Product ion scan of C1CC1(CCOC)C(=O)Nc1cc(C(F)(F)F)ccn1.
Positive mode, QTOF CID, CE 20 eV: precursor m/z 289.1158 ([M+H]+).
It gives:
mz: [67.0544, 85.0649, 95.0492, 127.0760, 257.0902, 289.1165]
intensity: [0.08, 0.45, 0.08, 1.00, 0.26, 0.21]
Collision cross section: 158.7
